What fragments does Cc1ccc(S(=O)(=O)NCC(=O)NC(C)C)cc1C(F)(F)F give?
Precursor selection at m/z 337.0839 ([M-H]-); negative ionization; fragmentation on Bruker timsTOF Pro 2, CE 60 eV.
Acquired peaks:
DOMINANT [>30%]	159.043 [C8H6F3-]	174.054
INTERMEDIATE [5-30%]	77.966 [NO2S-]	115.088 [C5H11N2O-]	134.041	154.047	175.038	238.016 [C8H7F3NO2S-]
MINOR [<5%]	78.975	79.982 [H2NO2S-]	114.033	135.024
Ion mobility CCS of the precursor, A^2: 175.2
